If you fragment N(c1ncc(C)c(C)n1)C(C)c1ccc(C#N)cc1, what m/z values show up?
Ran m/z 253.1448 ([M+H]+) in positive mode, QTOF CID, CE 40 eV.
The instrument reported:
{"mz_values": [77.040, 80.051, 82.066, 103.055, 104.050, 107.061, 124.088, 130.066], "intensity_values": [59, 89, 81, 510, 38, 311, 1000, 579], "ann": ["C6H5+", "", "", "C8H7+", "C7H6N+", "C6H7N2+", "C6H10N3+", "C9H8N+"]}
